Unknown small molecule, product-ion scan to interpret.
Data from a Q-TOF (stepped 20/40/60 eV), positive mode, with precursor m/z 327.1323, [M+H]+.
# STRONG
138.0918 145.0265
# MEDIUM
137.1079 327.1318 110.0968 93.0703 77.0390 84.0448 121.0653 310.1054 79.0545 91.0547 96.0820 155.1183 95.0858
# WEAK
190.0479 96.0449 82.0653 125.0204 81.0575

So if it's [M+H]+, the molecule itself is 327.1323 - 1.0073 = 326.1250 Da.
Candidates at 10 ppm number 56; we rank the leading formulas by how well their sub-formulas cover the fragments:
C11H15FN8O3 -0.3 ppm, 98%
C16H17F3N2O2 +2.5 ppm, 98%
C14H14N8O2 +3.2 ppm, 98%
C9H14F4N8O +7.2 ppm, 98%
While C16H17F3N2O2 and C14H14N8O2 explain an equal share of the peaks, the assignment goes to C16H17F3N2O2 (+2.5 ppm, RDBE 8).
Key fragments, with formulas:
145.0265 C7H4F3+, loss of C9H14N2O2
138.0918 C8H12NO+, loss of C8H6F3NO
110.0968 C7H12N+, loss of C9H6F3NO2
93.0703 C7H9+, loss of C9H9F3N2O2
77.0390 C6H5+, loss of C10H13F3N2O2; phenyl
Annotation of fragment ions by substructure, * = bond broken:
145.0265 *Cc1cc(F)c(F)cc1F
138.0918 *C1CCC(=O)NC1C1CC1
Solution: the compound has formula C16H17F3N2O2 and SMILES O=C1CCC(NC(=O)Cc2cc(F)c(F)cc2F)C(C2CC2)N1.
